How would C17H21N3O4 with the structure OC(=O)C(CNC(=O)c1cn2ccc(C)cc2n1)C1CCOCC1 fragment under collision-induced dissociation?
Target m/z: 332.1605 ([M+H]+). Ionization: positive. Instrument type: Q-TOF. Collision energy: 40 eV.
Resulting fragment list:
<peaks>
95.050 ... 17 C6H7O+
131.061 ... 8 C8H7N2+
159.056 ... 100 C9H7N2O+
177.066 ... 4
188.082 ... 5 C10H10N3O+
</peaks>
Collision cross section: 185.2
